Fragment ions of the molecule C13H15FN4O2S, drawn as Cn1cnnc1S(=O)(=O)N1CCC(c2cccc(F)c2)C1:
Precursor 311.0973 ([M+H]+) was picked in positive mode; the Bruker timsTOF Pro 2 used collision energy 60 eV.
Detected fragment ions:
high, over 30%:
109.045 [C7H6F+]
mid, 5 to 30%:
84.056 [C3H6N3+],115.054 [C9H7+],127.055 [C10H7+],133.045 [C9H6F+],134.053 [C9H7F+],135.061 [C9H8F+],147.061 [C10H8F+]
CCS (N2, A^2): 159.0
